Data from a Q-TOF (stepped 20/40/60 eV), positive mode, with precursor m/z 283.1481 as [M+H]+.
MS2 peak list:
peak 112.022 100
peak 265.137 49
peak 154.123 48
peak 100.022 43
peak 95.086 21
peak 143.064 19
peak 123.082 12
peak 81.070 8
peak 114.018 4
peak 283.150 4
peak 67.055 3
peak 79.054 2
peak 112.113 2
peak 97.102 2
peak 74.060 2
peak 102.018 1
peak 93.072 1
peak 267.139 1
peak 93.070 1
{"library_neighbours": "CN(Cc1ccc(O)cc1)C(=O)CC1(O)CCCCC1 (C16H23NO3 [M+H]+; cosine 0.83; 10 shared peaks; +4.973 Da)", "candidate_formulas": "C12H16F2N6 (+1.3 ppm), C14H22N2O2S (+2.2 ppm), C12H24FO4P (+4.3 ppm), C13H27ClO2S (-4.3 ppm), C16H23ClO2 (+7.7 ppm); 21 CHNOPSFCl formulas within 10 ppm", "formula": "C14H22N2O2S", "fragments": "265.137 C14H21N2OS+; 154.123 C9H16NO+; 112.022 C5H6NS+", "neutral_losses": "H2O (water) to 265.137", "smiles": "C1CCCCC1(O)CC(=O)N(C)CCc1nccs1"}
